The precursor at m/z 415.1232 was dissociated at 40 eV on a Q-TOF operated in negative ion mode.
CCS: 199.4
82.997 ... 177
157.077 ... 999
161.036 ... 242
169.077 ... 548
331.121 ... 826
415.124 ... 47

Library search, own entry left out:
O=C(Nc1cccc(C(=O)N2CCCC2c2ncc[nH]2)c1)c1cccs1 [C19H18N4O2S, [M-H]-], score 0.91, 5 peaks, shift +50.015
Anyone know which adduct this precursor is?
[M-H]-
If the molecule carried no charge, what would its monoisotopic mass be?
416.1307
Formula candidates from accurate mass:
C23H20N4O2S (-0.5 ppm), C10H19F3N10O3S (-2.3 ppm), C10H24F4N6O3S2 (+4.2 ppm), C15H29O9PS (+8.4 ppm); 207 CHNOPSFCl formulas within 10 ppm
What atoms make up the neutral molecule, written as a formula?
C23H20N4O2S
Give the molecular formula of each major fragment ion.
331.121 C19H15N4O2-; 169.077 C11H9N2-; 161.036 C8H5N2O2-; 157.077 C10H9N2-; 82.997 C4H3S-
What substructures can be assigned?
amide; benzene ring; pyrrolidine; thiophene; imidazole
Candidate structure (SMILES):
O=C(Nc1cccc(C(=O)N2CCCC2c2nc3ccccc3[nH]2)c1)c1cccs1
